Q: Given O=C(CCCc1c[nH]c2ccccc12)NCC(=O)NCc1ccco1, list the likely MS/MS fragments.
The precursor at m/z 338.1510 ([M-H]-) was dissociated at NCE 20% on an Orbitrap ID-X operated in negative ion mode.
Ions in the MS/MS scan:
mz	I(rel)
96.046	0.37
153.067	0.18
168.082	0.04
184.077	0.12
241.099	0.04
338.152	1.00
